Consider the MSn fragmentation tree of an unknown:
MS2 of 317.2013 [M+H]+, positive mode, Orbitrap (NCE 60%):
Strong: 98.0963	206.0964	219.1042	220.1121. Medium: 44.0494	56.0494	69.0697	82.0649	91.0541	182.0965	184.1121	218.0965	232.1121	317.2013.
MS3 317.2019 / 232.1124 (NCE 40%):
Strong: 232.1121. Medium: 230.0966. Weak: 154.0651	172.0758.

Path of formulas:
C22H25N2+, minus C5H11N gives C17H14N+
1. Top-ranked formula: C22H24N2
2. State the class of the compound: Organoheterocyclic compounds > Quinolines and derivatives > Phenylquinolines
3. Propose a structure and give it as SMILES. c1ccc(-c2cc(CCC3CCNCC3)c3ccccc3n2)cc1
4. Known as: Pipequaline
